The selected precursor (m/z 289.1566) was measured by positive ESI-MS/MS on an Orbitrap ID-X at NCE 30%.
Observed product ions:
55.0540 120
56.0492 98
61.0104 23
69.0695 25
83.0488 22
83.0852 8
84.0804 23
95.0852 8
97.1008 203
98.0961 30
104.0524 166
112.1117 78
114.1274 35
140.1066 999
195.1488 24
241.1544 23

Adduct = [M+H]+
Formula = C13H24N2O3S
Smiles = CC1CC(C)CN(C(=O)NC(CCSC)C(=O)O)C1
